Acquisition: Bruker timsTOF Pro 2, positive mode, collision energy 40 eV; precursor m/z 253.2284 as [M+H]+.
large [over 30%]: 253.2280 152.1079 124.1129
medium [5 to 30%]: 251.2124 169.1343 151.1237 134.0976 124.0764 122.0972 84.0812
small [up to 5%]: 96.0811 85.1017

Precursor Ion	C15H29N2O+
Fragments	169.1343 C9H17N2O+; 152.1079 C9H14NO+; 134.0976 C9H12N+; 124.1129 C8H14N+; 122.0972 C8H12N+
Formula	C15H28N2O
Name	N-(3,3-dimethylbutan-2-yl)-octahydroindolizine-2-carboxamide
Smiles	CC(NC(=O)C1CC2CCCCN2C1)C(C)(C)C
